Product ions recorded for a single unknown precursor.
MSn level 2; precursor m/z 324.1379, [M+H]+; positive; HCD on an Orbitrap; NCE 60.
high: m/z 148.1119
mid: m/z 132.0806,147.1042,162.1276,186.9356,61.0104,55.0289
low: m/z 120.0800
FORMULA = C15H21N3O3S
SMILES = Cc1onc(N)c1S(=O)(=O)N(C)c1ccc(C(C)(C)C)cc1
